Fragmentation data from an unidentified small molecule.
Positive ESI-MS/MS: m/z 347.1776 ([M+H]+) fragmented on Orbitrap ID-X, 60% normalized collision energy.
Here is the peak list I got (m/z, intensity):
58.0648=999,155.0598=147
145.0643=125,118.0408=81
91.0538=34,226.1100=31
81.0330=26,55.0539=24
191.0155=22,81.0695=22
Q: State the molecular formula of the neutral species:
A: C19H26N2O2S
Q: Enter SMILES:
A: N(C1CC(C)(C)NC(C)(C)C1)S(=O)(=O)c1cccc2ccccc12
